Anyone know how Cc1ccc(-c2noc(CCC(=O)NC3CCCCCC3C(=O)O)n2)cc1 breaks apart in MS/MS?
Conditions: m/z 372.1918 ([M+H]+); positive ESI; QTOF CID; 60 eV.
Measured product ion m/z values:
• x 95.0863; relInt 100
• x 67.0546; relInt 32
• x 133.0767; relInt 22
• x 93.0704; relInt 17
• x 91.0549; relInt 17
• x 100.0400; relInt 13
• x 123.0814; relInt 6
• x 72.0449; relInt 5
• x 144.0813; relInt 4
• x 106.0661; relInt 4
• x 187.0875; relInt 4
• x 79.0546; relInt 4
• x 170.0608; relInt 3
• x 77.0391; relInt 3
• x 65.0393; relInt 3
• x 142.0653; relInt 3
• x 82.0291; relInt 3
• x 144.0453; relInt 2
